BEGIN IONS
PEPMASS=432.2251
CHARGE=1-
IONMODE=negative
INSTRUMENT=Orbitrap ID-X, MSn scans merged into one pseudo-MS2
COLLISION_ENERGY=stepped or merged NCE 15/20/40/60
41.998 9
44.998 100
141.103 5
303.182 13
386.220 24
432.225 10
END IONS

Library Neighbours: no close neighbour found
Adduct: [M+HCOO]-
Candidate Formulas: C20H29N5O3 (-0.4 ppm), C15H32F3N5OS (-2.8 ppm), C14H35Cl2N7O (-2.9 ppm), C20H32ClF2N3 (+4.2 ppm); 23 CHNOPSFCl formulas within 5 ppm
Formula: C20H29N5O3
Fragments: 386.220 C20H28N5O3-, 303.182 C16H23N4O2-, 141.103 C7H13N2O-, 41.998 CNO-
Rdbe: 9
Smiles: Cn1cncc1C1C(C(=O)N2CCCC(CC(N)=O)C2)CCC(=O)N1C1CC1
